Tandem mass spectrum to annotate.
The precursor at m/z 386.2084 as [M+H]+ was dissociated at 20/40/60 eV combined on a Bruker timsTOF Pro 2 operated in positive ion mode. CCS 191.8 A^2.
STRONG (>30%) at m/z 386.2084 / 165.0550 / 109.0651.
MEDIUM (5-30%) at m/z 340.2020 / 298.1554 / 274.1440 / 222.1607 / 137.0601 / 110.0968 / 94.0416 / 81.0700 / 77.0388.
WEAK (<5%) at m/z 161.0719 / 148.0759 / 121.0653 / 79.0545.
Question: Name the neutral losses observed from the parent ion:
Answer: CH2O2 (formic acid (or H2O + CO)) to 340.2020
Question: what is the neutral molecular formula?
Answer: C21H27N3O4
Question: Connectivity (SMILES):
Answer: C(C(=O)O)(c1cccc(OC)c1)N1CC2CCCC2(c2nc(C(C)C)no2)C1
